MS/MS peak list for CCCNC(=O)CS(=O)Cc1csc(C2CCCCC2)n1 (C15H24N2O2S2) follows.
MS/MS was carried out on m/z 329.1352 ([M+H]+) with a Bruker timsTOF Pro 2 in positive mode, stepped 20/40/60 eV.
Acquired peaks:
strong (>30%): 180.0851 [C10H14NS+] 181.0926 [C10H15NS+] 311.1252 [C15H23N2OS2+]
medium (5-30%): 98.0065 [C4H4NS+] 198.0957
weak (<5%): 70.9959 83.0865 [C6H11+] 110.0971
Ion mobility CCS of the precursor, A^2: 175.4
